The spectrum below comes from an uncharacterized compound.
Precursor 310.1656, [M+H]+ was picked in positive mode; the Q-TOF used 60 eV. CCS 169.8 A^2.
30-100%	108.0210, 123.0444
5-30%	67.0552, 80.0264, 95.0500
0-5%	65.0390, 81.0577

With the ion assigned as [M+H]+, the free molecule has mass 310.1656 - 1.0073 = 309.1583.
The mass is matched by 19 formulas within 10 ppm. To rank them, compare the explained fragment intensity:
C17H19N5O -2.1 ppm, 100%
C16H23NO5 +2.3 ppm, 100%
C14H20FN5O2 -5.8 ppm, 100%
C15H24N3O2P -7.4 ppm, 100%
C16H24ClN3O -8.0 ppm, 100%
Equally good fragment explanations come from C16H23NO5 and C17H19N5O. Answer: C16H23NO5, with +2.3 ppm error and RDBE 6.
Assign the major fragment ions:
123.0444 C7H7O2+, loss of C9H17NO3
108.0210 C6H4O2+, loss of C10H20NO3
95.0500 C6H7O+, loss of C10H17NO4
80.0264 C5H4O+, loss of C11H20NO4
67.0552 C5H7+, loss of C11H17NO5
Fragment-to-structure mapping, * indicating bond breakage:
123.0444 *C(=O)c1ccoc1CC
108.0210 *Cc1occc1C(*)=O
95.0500 *c1ccoc1CC
80.0264 *Cc1occc1*
Compound: CCOC1CC(NC(=O)c2ccoc2CC)(C(=O)O)C1(C)C; Formula: C16H23NO5
